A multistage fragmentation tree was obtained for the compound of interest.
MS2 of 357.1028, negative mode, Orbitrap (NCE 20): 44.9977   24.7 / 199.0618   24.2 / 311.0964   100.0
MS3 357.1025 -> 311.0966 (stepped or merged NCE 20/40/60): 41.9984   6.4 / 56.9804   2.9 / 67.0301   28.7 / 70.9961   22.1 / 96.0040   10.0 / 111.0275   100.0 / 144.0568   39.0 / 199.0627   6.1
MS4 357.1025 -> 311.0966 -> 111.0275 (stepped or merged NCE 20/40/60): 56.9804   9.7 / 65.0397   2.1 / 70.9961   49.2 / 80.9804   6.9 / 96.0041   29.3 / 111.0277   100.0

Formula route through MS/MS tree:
C17H17N4O3S- -(CH2O2)-> C16H15N4OS- -(C10H8N4O)-> C6H7S-
{"adduct": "[M+HCOO]-", "formula": "C16H16N4OS", "smiles": "c1cc(-n2ccnc2)ncc1CNC(=O)c1cc(C)c(C)s1"}
